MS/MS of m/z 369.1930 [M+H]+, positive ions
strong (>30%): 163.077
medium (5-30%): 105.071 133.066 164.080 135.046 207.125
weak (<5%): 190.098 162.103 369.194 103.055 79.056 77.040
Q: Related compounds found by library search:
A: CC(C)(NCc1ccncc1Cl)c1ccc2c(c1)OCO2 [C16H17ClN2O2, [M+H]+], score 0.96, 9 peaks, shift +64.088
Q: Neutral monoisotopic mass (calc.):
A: 368.1848
Q: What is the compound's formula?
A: C20H24N4O3
Q: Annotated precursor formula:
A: C20H25N4O3+
Q: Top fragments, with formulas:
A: 207.125 C10H15N4O+; 190.098 C10H12N3O+; 163.077 C10H11O2+; 133.066 C9H9O+; 105.071 C8H9+
Q: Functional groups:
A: amide, benzene ring, piperidine, pyrimidine
Q: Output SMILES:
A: CC(C)(NC(=O)C1CCN(c2ncccn2)CC1)c1ccc2c(c1)OCO2
Q: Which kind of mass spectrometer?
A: Bruker timsTOF Pro 2
Q: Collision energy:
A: 20/40/60 eV combined
Q: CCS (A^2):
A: 178.4
